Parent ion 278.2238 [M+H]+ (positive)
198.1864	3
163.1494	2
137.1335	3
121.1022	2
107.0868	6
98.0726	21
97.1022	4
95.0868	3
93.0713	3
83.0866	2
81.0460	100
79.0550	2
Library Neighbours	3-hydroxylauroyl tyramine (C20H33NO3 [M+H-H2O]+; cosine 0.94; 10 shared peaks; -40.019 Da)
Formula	C16H27N3O
Precursor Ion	C16H28N3O+
Fragments	198.1864 C12H24NO+; 137.1335 C10H17+; 107.0868 C8H11+; 98.0726 C4H8N3+; 97.1022 C7H13+; 81.0460 C4H5N2+
Rdbe	5
Smiles	CC(C)(C)C1CCC(CC(=O)NCc2ncc[nH]2)CC1
Instrument	Bruker timsTOF Pro 2
Collision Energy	40 eV
